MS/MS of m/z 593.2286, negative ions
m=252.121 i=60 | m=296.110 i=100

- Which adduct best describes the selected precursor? [2M-H]-
- Predicted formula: C15H17F2NO3
- Exercise: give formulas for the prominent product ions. 296.110 C15H16F2NO3-; 252.121 C14H16F2NO-
- Compound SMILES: Cc1ccc(NC(=O)C2CCC(F)(F)CC2)cc1C(=O)O
- Substance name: 5-(4,4-difluorocyclohexaneamido)-2-methylbenzoic acid
- Instrument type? Bruker timsTOF Pro 2
- Energy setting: stepped 20/40/60 eV
- Collision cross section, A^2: 240.5
